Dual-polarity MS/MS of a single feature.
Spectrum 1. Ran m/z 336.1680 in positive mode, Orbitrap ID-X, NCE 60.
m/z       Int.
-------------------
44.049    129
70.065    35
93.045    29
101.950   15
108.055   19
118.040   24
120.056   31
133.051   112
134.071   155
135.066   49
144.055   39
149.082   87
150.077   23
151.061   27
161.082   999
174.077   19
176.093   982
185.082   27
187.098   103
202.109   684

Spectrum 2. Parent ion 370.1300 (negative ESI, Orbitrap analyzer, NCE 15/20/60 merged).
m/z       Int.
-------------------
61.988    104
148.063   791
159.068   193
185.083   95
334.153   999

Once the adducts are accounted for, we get 335.1607 from 336.1680 as [M+H]+; 335.1606 from 370.1300 as [M+Cl]-.
Based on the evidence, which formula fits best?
C16H17N9
Determine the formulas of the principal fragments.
from the [M+H]+ precursor, 202.109 C10H12N5+; 176.093 C8H10N5+; 161.082 C8H9N4+; 133.051 C6H5N4+; 44.049 C2H6N+
Top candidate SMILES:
Cn1cnc2c(N3CCN(c4ncnc5cc[nH]c45)CC3)ncnc21
